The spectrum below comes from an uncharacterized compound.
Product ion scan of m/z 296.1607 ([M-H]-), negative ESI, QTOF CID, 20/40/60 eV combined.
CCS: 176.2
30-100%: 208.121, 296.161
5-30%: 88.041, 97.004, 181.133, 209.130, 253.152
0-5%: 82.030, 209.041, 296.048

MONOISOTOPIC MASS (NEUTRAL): 297.1689. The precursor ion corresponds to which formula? C14H22N3O4-. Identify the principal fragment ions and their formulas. 97.004 C3HN2O2-. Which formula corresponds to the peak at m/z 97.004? C3HN2O2-. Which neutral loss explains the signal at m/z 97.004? C11H21NO2. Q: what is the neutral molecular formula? C14H23N3O4. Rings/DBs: 5. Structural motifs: amide; methoxy. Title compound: N-(2,3-dimethylcyclohexyl)-2-[5-(methoxymethyl)-2-oxo-2,3-dihydro-1,3,4-oxadiazol-3-yl]acetamide. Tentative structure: COCc1nn(CC(=O)NC2CCCC(C)C2C)c(=O)o1.
